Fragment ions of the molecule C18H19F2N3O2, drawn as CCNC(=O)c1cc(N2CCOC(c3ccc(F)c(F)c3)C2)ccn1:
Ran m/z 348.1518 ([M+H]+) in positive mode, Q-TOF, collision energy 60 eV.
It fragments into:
mz	Relative
204.061	0.23
203.054	0.26
177.052	0.32
151.036	0.23
146.072	0.20
141.052	0.42
132.062	0.20
127.036	0.85
119.061	0.33
118.053	0.26
105.045	1.00
78.034	0.66
CCS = 184.3
